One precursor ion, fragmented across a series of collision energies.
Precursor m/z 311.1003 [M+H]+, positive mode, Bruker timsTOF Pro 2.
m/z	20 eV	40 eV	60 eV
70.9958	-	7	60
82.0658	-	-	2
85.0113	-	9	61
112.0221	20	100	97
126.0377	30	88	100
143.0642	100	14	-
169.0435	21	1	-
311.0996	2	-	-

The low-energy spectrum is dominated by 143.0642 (C6H11N2S+), the high-energy spectrum by 126.0377 (C6H8NS+).
Question: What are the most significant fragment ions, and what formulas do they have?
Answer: 169.0435 C7H9N2OS+, 143.0642 C6H11N2S+, 126.0377 C6H8NS+, 112.0221 C5H6NS+
Question: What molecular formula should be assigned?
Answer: C13H18N4OS2
Question: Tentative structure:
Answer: Cc1nc(CN(C)C(=O)NC(C)c2csc(C)n2)cs1
